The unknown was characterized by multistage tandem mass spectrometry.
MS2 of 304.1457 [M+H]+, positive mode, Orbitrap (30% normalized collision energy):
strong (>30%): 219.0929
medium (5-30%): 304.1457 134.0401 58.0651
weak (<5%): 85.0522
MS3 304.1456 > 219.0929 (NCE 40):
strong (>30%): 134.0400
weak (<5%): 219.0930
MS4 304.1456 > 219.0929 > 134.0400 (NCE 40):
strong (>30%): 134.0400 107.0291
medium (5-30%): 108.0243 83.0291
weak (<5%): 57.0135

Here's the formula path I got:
C16H19FN3O2+ -(C4H7NO)-> C12H12FN2O+ -(C4H7NO)-> C8H5FN+
formula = C16H18FN3O2
smiles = O=C(NC1CC1)C1CN(Cc2ccc(C#N)cc2F)CCO1
name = 4-[(4-cyano-2-fluorophenyl)methyl]-N-cyclopropylmorpholine-2-carboxamide
